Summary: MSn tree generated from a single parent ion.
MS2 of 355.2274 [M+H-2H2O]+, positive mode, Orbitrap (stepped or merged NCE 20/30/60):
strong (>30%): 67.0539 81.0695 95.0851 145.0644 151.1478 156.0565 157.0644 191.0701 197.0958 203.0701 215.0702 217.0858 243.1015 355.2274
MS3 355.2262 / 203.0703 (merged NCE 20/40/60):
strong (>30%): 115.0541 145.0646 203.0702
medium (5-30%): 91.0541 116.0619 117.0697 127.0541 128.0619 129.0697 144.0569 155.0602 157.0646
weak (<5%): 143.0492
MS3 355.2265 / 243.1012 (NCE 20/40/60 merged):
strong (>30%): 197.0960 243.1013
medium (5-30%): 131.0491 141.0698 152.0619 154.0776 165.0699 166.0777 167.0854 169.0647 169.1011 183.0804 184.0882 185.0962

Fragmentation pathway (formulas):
C23H31O3+, minus C11H20 gives C12H11O3+
C23H31O3+, minus C8H16 gives C15H15O3+
Q: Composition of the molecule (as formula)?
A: C23H34O5
Q: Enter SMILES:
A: O(CC(=O)O)c1cccc2c1CC1CC(O)C(CCC(O)CCCCC)C1C2
Q: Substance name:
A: Treprostinil
